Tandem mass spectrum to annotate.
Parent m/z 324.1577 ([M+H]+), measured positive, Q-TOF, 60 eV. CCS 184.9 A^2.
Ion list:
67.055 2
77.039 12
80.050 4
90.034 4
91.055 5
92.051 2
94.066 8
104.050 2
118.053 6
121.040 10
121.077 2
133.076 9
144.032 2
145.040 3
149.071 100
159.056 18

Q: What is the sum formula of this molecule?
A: C16H17N7O
Q: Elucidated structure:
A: n1nnn(C)c1-c1cccc(NC(=O)c2[nH]nc3c2CCCC3)c1
